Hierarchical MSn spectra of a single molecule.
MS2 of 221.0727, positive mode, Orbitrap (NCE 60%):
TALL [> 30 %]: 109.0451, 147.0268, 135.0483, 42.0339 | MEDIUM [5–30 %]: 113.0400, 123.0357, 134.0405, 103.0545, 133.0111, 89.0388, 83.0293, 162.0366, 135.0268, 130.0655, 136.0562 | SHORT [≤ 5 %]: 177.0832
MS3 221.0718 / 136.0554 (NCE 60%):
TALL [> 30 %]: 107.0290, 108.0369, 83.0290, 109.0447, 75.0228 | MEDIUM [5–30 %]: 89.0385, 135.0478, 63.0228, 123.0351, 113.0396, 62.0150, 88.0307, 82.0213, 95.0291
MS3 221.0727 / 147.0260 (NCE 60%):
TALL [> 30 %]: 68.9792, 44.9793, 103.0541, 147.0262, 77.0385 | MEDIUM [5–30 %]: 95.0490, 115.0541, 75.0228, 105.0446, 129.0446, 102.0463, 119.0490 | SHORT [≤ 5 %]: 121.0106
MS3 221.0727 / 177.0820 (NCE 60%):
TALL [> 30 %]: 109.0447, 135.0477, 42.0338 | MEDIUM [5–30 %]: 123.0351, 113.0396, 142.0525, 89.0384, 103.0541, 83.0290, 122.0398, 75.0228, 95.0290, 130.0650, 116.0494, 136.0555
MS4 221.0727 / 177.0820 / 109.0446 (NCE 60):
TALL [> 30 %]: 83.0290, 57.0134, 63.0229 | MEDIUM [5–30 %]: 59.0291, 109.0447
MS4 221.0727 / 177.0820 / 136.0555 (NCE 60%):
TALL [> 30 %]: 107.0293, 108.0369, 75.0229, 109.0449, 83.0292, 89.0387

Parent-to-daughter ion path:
C11H10FN2O2+, minus CO2 gives C10H10FN2+, minus C2H3N gives C8H7FN+
Q: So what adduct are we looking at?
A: [M+H]+
Q: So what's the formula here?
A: C11H9FN2O2
Q: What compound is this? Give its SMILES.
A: Cc1nn(-c2cccc(F)c2)cc1C(=O)O
